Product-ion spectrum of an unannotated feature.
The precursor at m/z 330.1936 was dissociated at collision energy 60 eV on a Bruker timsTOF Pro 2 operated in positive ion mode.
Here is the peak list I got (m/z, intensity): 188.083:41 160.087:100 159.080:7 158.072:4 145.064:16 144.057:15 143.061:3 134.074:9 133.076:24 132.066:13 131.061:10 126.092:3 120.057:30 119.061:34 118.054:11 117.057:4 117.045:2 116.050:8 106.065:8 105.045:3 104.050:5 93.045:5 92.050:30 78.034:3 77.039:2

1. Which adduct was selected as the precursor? [M+H]+
2. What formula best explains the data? C17H23N5O2
3. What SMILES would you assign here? Cc1nc2c(cc1C(=O)NC(C)CN1CCCC1=O)c(C)nn2C
4. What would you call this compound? 1,3,6-trimethyl-N-[1-(2-oxopyrrolidin-1-yl)propan-2-yl]-1H-pyrazolo[3,4-b]pyridine-5-carboxamide
